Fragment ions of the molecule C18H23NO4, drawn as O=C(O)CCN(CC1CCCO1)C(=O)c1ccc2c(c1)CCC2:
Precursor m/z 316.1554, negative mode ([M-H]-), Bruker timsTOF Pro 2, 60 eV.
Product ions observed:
large [over 30%]	117.0705 [C9H9-],159.0800 [C11H11O-],160.0767 [C10H10NO-]
medium [5 to 30%]	186.0924 [C12H12NO-],226.1225 [C15H16NO-],244.1333 [C15H18NO2-]
small [up to 5%]	66.0353 [C4H4N-],140.0501 [C10H6N-],142.0649 [C10H8N-],161.0628,173.0795,184.0758 [C12H10NO-],195.0647,214.1239 [C14H16NO-]
Ion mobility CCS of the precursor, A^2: 184.7
